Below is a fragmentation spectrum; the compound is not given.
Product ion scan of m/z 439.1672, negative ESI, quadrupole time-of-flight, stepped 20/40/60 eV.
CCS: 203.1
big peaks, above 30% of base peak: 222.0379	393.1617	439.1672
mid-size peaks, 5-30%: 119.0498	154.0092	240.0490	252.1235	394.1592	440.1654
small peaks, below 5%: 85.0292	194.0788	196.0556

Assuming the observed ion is [M+HCOO]-, M is 439.1672 - 44.9982 = 394.1690 Da.
Note: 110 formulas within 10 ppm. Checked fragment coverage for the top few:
C21H25F3N2S -0.1 ppm, 93%
C19H22N8S +0.5 ppm, 93%
C14H26N4O9 -2.5 ppm, 93%
C16H20F2N8O2 +3.2 ppm, 93%
C20H24F2N2O4 -3.6 ppm, 93%
The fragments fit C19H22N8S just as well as C20H24F2N2O4, but the true formula is C20H24F2N2O4 (-3.6 ppm, RDBE 9).
Can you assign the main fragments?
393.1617 C20H23F2N2O4-, loss of formic acid from the adduct (CH2O2)
252.1235 C13H18NO4-, loss of C8H7F2NO2
222.0379 C11H6F2NO2-, loss of C10H19NO4
119.0498 C8H7O-, loss of C13H18F2N2O5
Possible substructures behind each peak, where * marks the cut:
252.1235 *C(=O)CC(*)C(=O)N1CC(CC)OC2(CCOC2)C1
222.0379 *C(=O)C1CC(=O)N(c2cc(F)cc(F)c2)C1
Match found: C20H24F2N2O4 / CCC1CN(C(=O)C2CC(=O)N(c3cc(F)cc(F)c3)C2)CC2(CCOC2)O1
Be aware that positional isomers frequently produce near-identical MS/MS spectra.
